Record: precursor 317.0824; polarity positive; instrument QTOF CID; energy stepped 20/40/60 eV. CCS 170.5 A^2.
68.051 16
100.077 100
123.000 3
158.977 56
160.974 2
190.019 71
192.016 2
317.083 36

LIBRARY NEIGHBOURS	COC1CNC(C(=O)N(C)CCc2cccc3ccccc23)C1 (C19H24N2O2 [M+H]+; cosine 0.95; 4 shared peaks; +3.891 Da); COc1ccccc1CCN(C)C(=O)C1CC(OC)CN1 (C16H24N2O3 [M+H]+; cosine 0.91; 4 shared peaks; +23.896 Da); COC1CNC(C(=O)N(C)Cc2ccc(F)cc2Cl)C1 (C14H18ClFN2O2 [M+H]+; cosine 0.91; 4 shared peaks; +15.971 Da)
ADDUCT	[M+H]+
FORMULA	C14H18Cl2N2O2
GROUPS	amide, methoxy, secondary amine, benzene ring, pyrrolidine, aryl chloride
SMILES	COC1CNC(C(=O)N(C)Cc2cccc(Cl)c2Cl)C1
